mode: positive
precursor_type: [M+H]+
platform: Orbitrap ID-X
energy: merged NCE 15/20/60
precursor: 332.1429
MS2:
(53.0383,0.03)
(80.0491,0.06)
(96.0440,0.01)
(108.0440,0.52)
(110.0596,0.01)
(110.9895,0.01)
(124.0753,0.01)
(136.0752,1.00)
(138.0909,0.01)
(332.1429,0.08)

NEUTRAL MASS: 331.1354
PRECURSOR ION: C17H22N3O2S+
FRAGMENTS: 136.0752 C8H10NO+, 108.0440 C6H6NO+, 80.0491 C5H6N+
FORMULA: C17H21N3O2S
RDBE: 9
GROUPS: amide, tertiary amine, pyridine, piperazine, thiophene
NAME: 1-ETHYL-5-{[4-(THIOPHENE-2-CARBONYL)PIPERAZIN-1-YL]METHYL}-1,2-DIHYDROPYRIDIN-2-ONE
SMILES: CCn1cc(CN2CCN(C(=O)c3cccs3)CC2)ccc1=O
